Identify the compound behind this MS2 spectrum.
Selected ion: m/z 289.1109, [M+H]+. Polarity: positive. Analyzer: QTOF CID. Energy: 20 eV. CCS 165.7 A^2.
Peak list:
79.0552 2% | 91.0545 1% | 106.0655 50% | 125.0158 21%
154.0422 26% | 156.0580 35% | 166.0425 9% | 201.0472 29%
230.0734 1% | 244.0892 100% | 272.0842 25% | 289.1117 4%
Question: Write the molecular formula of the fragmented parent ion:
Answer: C16H18ClN2O+
Question: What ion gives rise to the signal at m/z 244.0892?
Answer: C15H15ClN+
Question: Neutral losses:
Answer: CH3NO (formamide (or NH3 + CO)) to 244.0892
Question: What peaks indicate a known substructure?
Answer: 125.0158 = chlorobenzyl
Question: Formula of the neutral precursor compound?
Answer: C16H17ClN2O
Question: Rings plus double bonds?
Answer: 9
Question: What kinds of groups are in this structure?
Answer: amide; primary amine; benzene ring; aryl chloride
Question: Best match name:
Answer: 2-amino-N-[(2-chlorophenyl)methyl]-N-methyl-2-phenylacetamide
Question: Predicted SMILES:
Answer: CN(Cc1ccccc1Cl)C(=O)C(N)c1ccccc1
